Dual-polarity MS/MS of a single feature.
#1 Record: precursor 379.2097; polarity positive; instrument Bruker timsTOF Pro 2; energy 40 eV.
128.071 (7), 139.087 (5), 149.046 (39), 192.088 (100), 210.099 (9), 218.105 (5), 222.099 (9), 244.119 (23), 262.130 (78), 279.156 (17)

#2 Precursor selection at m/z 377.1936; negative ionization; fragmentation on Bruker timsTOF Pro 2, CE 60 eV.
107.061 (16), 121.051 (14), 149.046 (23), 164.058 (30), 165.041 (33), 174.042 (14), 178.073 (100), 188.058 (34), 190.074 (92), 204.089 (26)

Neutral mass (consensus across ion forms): 378.2024 from 379.2097 as [M+H]+, 378.2009 from 377.1936 as [M-H]-
- Which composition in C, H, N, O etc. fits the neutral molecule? C17H26N6O4
- Write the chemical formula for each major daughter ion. from the [M-H]- precursor, 204.089 C9H10N5O-; 190.074 C8H8N5O-; 188.058 C8H6N5O-; 178.073 C7H8N5O-; 164.058 C6H6N5O-
- In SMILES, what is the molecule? CC(C)OCC(=O)NCC1(C)CN(c2nc3c(cnn3C)c(=O)[nH]2)CCO1
